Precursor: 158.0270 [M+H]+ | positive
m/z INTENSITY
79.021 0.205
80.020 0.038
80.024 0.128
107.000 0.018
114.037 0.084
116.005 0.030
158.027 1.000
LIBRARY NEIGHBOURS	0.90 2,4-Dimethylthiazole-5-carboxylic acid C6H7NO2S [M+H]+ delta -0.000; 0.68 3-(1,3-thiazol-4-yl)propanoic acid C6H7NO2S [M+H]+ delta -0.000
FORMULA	C6H7NO2S
SMILES	CCc1ncsc1C(=O)O
INSTRUMENT	Orbitrap ID-X
COLLISION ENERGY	NCE 20%
